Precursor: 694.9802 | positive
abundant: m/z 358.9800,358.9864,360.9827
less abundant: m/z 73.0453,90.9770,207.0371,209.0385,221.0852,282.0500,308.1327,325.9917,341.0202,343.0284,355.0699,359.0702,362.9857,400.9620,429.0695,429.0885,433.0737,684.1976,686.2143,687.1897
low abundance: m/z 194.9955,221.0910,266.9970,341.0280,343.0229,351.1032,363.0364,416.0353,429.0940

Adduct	[2M+Na]+
Formula	C12H8ClF3N2O2S
Precursor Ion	C24H16Cl2F6N4NaO4S2+
Name	3-chloro-N-[(2-oxo-2,3-dihydro-1,3-thiazol-4-yl)methyl]-5-(trifluoromethyl)benzamide
Smiles	O=C(NCc1csc(=O)[nH]1)c1cc(Cl)cc(C(F)(F)F)c1
Instrument	Bruker timsTOF Pro 2
Collision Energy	stepped 20/40/60 eV
